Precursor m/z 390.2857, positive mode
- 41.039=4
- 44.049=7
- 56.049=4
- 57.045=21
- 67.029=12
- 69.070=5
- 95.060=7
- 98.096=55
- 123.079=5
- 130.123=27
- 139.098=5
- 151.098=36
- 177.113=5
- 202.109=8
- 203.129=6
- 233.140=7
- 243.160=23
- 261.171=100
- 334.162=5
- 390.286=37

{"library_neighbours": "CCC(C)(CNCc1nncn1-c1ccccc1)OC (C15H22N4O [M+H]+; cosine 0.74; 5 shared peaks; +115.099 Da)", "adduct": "[M+H]+", "neutral_mass": "389.2791", "formula": "C21H35N5O2", "groups": "amide, methoxy, piperidine, pyrimidine", "name": "3-{1-[6-(ETHYLAMINO)PYRIMIDIN-4-YL]PIPERIDIN-4-YL}-1-[4-(METHOXYMETHYL)PIPERIDIN-1-YL]PROPAN-1-ONE", "smiles": "CCNc1cc(N2CCC(CCC(=O)N3CCC(COC)CC3)CC2)ncn1", "instrument": "Orbitrap ID-X, MSn scans merged into one pseudo-MS2", "collision_energy": "merged NCE 20/40/60"}
